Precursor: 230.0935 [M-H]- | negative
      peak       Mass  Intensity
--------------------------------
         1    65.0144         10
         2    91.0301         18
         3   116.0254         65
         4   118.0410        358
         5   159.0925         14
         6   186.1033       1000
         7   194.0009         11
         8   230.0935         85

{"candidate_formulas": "C12H13N3O2 (0.0 ppm), C9H17ClF3N (+2.7 ppm), C7H14ClN7 (+3.7 ppm), C7H16F3N3S (-4.0 ppm); 5 CHNOPSFCl formulas within 5 ppm", "formula": "C12H13N3O2", "precursor_ion": "C12H12N3O2-", "fragments": "186.1033 C11H12N3-; 118.0410 C6H4N3-; 116.0254 C6H2N3-", "smiles": "O=C(O)c1cnc2c(cnn2C2CCCC2)c1", "instrument": "Orbitrap ID-X, MSn scans merged into one pseudo-MS2", "collision_energy": "stepped or merged NCE 20/30/40/60"}
